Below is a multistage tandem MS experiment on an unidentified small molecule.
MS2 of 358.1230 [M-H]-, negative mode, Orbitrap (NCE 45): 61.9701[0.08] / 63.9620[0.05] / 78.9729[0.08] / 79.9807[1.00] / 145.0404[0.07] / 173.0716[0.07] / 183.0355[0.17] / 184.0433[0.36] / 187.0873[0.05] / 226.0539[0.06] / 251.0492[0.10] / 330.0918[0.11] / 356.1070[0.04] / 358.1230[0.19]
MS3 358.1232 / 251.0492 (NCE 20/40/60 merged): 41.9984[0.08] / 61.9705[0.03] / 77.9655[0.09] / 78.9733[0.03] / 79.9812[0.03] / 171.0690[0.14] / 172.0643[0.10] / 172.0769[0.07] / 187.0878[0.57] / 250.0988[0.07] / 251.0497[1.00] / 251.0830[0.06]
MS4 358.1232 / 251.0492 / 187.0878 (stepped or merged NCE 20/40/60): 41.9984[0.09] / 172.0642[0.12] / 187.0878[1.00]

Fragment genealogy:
C18H20N3O3S-, minus C7H9N gives C11H11N2O3S-
Top-ranked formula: C18H21N3O3S
Annotated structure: Cc1cc(S(N)(=O)=O)cc(C(=O)N2CCCC2c2ccncc2)c1C
Known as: 3,4-dimethyl-5-[2-(pyridin-4-yl)pyrrolidine-1-carbonyl]benzene-1-sulfonamide
